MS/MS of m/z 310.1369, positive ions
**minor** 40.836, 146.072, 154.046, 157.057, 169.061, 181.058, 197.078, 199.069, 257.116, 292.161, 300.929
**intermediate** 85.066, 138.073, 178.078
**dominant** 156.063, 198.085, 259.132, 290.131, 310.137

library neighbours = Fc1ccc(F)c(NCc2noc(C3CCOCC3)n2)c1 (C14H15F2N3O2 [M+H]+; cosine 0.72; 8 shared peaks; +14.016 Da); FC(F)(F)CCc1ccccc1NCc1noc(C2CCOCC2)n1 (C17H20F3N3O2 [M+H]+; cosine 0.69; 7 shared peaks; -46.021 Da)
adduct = [M+H]+
candidate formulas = C15H17F2N3O2 (+2.4 ppm), C10H18ClF2N7 (+5.2 ppm), C10H17F6N3O (+6.6 ppm); 30 CHNOPSFCl formulas within 10 ppm
formula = C15H17F2N3O2
fragments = 290.131 C15H17FN3O2+; 259.132 C14H17N3O2+; 198.085 C9H10F2N3+; 156.063 C8H8F2N+; 85.066 C5H9O+
neutral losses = FH (hydrogen fluoride) to 290.131
smiles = FC(F)c1cccc(NCc2noc(C3CCOCC3)n2)c1
name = 3-(difluoromethyl)-N-{[5-(oxan-4-yl)-1,2,4-oxadiazol-3-yl]methyl}aniline
instrument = Bruker timsTOF Pro 2
collision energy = 20 eV
ccs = 175.0
